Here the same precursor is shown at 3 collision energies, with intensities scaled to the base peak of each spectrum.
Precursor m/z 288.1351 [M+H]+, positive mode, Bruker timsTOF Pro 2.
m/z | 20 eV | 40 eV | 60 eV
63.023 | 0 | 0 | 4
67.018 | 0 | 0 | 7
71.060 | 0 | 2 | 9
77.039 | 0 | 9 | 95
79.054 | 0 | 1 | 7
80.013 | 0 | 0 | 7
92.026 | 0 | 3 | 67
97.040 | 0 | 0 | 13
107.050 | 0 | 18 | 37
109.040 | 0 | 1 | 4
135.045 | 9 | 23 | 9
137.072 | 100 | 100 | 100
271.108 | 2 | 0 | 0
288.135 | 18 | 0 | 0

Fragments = 137.072 C7H9N2O+, 135.045 C8H7O2+, 107.050 C7H7O+, 97.040 C4H5N2O+, 92.026 C4H2N3+, 77.039 C6H5+
Formula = C15H17N3O3
Smiles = COc1cccc(C(=O)NCc2cc3n(n2)CCCO3)c1
